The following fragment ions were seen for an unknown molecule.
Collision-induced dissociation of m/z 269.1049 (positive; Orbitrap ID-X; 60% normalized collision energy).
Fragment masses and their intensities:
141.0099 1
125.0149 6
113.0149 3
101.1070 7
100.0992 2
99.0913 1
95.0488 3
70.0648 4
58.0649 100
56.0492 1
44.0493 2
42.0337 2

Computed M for [M+H]+: 269.1049 - 1.0073 = 268.0976
Formula: C13H17ClN2O2, -0.9 ppm, RDBE 6 (one of 11 candidates at 5 ppm).
Explained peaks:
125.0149 C7H6Cl+, loss of C6H12N2O2; chlorobenzyl
101.1070 C5H13N2+, loss of C8H5ClO2
70.0648 C4H8N+, loss of C9H10ClNO2
58.0649 C3H8N+, loss of C10H10ClNO2
Structural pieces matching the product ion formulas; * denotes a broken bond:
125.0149 *C(*)c1cccc(Cl)c1
101.1070 *N1CCN(C)CC1
The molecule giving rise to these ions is CN1CCN(C(C(=O)O)c2cccc(Cl)c2)CC1 (C13H17ClN2O2).
